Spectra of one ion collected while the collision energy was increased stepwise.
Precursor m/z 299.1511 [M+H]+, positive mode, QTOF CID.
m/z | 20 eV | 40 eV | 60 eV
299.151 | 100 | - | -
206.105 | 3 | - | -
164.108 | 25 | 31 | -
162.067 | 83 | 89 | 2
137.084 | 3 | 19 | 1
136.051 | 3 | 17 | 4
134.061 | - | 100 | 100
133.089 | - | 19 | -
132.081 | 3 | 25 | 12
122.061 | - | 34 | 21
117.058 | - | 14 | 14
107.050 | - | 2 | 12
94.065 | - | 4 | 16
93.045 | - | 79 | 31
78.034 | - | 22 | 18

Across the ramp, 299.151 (C16H19N4O2+) is the base peak at the low end and 134.061 (C8H8NO+) at the high end.
For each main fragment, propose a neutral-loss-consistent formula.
164.108 C10H14NO+; 162.067 C8H8N3O+; 136.051 C6H6N3O+; 134.061 C8H8NO+; 133.089 C9H11N+; 132.081 C9H10N+; 122.061 C7H8NO+; 117.058 C8H7N+
Empirical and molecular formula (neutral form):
C16H18N4O2
Suggested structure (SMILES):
COc1ccc(C)cc1NCCn1nc2ccccn2c1=O
